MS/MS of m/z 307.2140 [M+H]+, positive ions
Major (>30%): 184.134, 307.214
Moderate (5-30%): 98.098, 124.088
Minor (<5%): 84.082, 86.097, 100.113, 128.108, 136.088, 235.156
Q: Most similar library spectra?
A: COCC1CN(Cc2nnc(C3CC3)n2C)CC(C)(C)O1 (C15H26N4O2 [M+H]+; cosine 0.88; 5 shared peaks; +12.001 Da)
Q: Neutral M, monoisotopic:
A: 306.2056
Q: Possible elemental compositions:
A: C15H31ClN2O2 (-2.2 ppm), C16H26N4O2 (+3.7 ppm), C13H30N4O2S (-7.3 ppm), C21H26N2 (-9.4 ppm); 12 CHNOPSFCl formulas within 10 ppm
Q: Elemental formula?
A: C16H26N4O2
Q: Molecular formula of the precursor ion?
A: C16H27N4O2+
Q: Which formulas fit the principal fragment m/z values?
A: 184.134 C10H18NO2+, 136.088 C7H10N3+, 124.088 C6H10N3+, 98.098 C6H12N+
Q: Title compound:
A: 9-[(5-cyclopropyl-4-methyl-4H-1,2,4-triazol-3-yl)methyl]-7,7-dimethyl-2,6-dioxa-9-azaspiro[4.5]decane
Q: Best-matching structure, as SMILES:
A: Cn1c(CN2CC(C)(C)OC3(CCOC3)C2)nnc1C1CC1
Q: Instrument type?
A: Bruker timsTOF Pro 2
Q: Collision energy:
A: stepped 20/40/60 eV
Q: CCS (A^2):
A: 177.1
